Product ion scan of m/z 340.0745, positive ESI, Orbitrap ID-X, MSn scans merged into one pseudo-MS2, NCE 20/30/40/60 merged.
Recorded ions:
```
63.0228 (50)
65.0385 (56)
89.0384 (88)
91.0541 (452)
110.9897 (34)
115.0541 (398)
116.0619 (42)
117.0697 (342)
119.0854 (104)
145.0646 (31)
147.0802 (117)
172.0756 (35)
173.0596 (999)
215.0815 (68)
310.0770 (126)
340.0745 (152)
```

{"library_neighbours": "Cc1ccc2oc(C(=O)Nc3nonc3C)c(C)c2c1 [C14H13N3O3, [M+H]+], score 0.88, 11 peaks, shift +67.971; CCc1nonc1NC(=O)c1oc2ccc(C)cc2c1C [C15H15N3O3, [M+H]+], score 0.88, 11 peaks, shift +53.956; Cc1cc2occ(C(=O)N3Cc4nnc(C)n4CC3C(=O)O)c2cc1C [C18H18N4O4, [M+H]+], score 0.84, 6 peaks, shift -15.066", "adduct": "[M+H]+", "formula": "C17H13N3O3S", "precursor_ion": "C17H14N3O3S+", "smiles": "Cc1ccc2c(C)c(C(=O)Nc3nonc3-c3cccs3)oc2c1", "name": "3,6-dimethyl-N-[4-(2-thienyl)-1,2,5-oxadiazol-3-yl]-1-benzofuran-2-carboxamide"}
